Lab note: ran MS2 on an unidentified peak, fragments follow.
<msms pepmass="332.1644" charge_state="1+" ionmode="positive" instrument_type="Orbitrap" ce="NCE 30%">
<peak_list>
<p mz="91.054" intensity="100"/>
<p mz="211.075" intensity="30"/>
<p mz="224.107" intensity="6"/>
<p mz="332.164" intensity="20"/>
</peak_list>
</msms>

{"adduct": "[M+H]+", "formula": "C22H21NO2", "smiles": "CN(Cc1ccccc1)C(=O)c1ccc(OCc2ccccc2)cc1", "name": "N-benzyl-4-(benzyloxy)-N-methylbenzamide"}
